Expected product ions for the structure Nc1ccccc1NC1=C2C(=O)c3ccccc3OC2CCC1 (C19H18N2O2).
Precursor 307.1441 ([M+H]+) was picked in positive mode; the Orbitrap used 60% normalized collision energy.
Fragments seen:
strong (>30%): 121.028 [C7H5O2+] 199.075 [C13H11O2+]
medium (5-30%): 81.033 105.033 [C7H5O+] 107.049 [C7H7O+] 128.062 [C10H8+] 129.070 [C10H9+] 132.068 [C8H8N2+] 133.076 [C8H9N2+] 143.085 [C11H11+] 145.076 [C9H9N2+] 157.064 [C11H9O+] 181.064 [C13H9O+] 184.052 [C12H8O2+] 187.123 [C12H15N2+] 197.060 [C13H9O2+] 198.078 [C12H10N2O+] 213.102 [C13H13N2O+]
weak (<5%): 53.038 [C4H5+] 147.080 [C10H11O+]
